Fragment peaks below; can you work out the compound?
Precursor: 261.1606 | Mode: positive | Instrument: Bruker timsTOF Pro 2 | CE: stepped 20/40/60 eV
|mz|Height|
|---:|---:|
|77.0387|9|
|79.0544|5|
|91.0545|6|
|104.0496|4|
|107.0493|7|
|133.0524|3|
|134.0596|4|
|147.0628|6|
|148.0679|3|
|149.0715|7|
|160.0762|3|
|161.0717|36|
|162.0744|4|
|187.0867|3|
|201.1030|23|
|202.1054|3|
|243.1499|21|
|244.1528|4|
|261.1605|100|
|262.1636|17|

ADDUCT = [M+H]+
FORMULA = C15H20N2O2
SMILES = Cc1ccc2oc(N3CC(C)C(O)C(C)C3)nc2c1
NAME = 3,5-dimethyl-1-(5-methyl-1,3-benzoxazol-2-yl)piperidin-4-ol
